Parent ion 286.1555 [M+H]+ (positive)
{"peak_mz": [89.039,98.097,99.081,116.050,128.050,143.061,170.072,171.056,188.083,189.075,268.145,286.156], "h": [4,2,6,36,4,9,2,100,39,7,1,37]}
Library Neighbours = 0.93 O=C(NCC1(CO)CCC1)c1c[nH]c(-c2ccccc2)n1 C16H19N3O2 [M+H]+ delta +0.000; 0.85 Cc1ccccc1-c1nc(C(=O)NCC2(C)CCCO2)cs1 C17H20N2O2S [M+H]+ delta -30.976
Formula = C16H19N3O2
Fragments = 188.083 C10H10N3O+, 171.056 C10H7N2O+, 143.061 C9H7N2+, 128.050 C9H6N+, 99.081 C6H11O+
Smiles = CC1(CNC(=O)c2c[nH]c(-c3ccccc3)n2)CCCO1
Instrument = Bruker timsTOF Pro 2
Collision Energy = 20/40/60 eV combined
Ccs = 170.9
